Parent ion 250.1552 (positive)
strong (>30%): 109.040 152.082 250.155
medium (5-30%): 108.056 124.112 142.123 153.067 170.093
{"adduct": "[M+H]+", "neutral_mass": "249.1477", "formula": "C13H19N3O2", "precursor_ion": "C13H20N3O2+", "fragments": "170.093 C7H12N3O2+; 152.082 C7H10N3O+; 142.123 C8H16NO+; 124.112 C8H14N+; 109.040 C5H5N2O+", "smiles": "c1c(C)n[nH]c1C(=O)N1CCOC2CCCCC21", "instrument": "Bruker timsTOF Pro 2", "collision_energy": "20 eV", "ccs": "155.9"}
